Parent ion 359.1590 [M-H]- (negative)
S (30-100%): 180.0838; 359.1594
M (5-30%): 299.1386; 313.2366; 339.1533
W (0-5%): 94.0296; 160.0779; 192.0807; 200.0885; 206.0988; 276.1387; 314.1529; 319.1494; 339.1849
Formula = C17H23F3N2O3
Fragments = 339.1533 C17H21F2N2O3-; 299.1386 C15H18F3N2O-
Groups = amide; imide; trifluoromethyl
Smiles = C12CCC(CC1)C(C(F)(F)F)C2C(=O)NC1CC(=O)N(C(C)C)C1=O
Name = rac-(2R,3R)-N-[2,5-dioxo-1-(propan-2-yl)pyrrolidin-3-yl]-3-(trifluoromethyl)bicyclo[2.2.2]octane-2-carboxamide
Instrument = Bruker timsTOF Pro 2
Collision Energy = stepped 20/40/60 eV
Ccs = 191.5
